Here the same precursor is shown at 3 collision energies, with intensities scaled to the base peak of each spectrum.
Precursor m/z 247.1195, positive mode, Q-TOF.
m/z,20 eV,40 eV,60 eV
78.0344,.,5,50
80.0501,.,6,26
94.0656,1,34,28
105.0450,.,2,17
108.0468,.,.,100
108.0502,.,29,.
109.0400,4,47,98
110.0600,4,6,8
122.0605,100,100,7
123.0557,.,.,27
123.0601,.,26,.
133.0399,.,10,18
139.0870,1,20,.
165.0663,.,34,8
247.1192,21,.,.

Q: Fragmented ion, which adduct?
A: [M+H]+
Q: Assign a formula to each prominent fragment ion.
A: 165.0663 C8H9N2O2+, 139.0870 C7H11N2O+, 133.0399 C7H5N2O+, 123.0557 C6H7N2O+, 122.0605 C7H8NO+, 109.0400 C5H5N2O+, 105.0450 C6H5N2+, 94.0656 C6H8N+
Q: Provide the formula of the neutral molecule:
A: C12H14N4O2
Q: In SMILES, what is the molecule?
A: COc1ccc(CNC(=O)c2cc(C)n[nH]2)cn1
